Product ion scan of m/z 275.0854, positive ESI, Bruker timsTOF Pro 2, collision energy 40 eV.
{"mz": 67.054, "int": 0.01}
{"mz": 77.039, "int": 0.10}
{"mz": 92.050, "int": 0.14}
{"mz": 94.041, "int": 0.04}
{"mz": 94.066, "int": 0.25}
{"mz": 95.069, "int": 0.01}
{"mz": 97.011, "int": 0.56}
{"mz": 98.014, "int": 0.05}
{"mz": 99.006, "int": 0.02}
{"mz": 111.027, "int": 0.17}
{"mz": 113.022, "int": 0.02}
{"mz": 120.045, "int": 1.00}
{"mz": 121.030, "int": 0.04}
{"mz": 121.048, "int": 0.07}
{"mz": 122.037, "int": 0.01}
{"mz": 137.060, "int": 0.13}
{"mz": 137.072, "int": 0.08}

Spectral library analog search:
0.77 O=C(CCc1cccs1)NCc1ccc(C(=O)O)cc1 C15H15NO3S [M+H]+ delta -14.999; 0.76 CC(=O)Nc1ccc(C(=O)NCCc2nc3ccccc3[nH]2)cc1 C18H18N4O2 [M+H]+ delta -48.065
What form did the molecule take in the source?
[M+H]+
Molecular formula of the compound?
C14H14N2O2S
Determine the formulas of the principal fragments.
137.072 C7H9N2O+; 120.045 C7H6NO+; 111.027 C6H7S+; 97.011 C5H5S+; 94.066 C6H8N+; 92.050 C6H6N+; 77.039 C6H5+
Structural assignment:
NC(=O)c1ccc(NC(=O)CCc2ccsc2)cc1
